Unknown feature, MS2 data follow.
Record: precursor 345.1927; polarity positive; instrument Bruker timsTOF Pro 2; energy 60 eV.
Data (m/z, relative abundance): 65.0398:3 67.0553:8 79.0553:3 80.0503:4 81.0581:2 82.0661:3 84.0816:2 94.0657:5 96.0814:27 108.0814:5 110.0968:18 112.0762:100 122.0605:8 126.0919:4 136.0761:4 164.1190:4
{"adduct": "[M+H]+", "formula": "C18H24N4O3", "smiles": "C1(c2cnc(CN3CCCC(O)(Cc4nc(C5CC5)no4)C3)o2)CC1", "name": "3-[(3-cyclopropyl-1,2,4-oxadiazol-5-yl)methyl]-1-[(5-cyclopropyl-1,3-oxazol-2-yl)methyl]piperidin-3-ol"}
